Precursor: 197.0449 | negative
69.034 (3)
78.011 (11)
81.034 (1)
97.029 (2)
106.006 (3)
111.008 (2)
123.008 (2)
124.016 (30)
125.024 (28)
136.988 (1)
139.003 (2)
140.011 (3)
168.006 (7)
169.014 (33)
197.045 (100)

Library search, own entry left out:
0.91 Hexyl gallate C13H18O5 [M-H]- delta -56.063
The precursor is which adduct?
[M-H]-
Monoisotopic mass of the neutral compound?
198.0528
Which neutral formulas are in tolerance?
C7H12F2O2S (-2.2 ppm), C9H10O5 (-3.3 ppm), C5H6F4N4 (-3.4 ppm), C10H11FOS (+3.6 ppm)
Determine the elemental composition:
C9H10O5
Detected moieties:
ester, phenol, benzene ring
Give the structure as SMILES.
CCOC(=O)c1cc(O)c(O)c(O)c1
Proper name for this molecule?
Ethyl gallate
Source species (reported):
Terminalia chebula, Haematoxylum campechianum, Toona sinensis, Rhus chinensis and 16 more
Instrument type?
Orbitrap ID-X
Which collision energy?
merged NCE 20/30/60
